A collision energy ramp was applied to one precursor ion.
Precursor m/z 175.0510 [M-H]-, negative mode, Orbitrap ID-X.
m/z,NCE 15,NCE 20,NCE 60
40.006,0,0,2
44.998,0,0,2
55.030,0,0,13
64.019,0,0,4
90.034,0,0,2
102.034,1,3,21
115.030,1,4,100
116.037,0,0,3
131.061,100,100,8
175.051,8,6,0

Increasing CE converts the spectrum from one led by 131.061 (C8H7N2-) to one led by 115.030 (C7H3N2-).
- What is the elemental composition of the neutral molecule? C9H8N2O2
- Structural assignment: Cn1nc2ccccc2c1C(=O)O
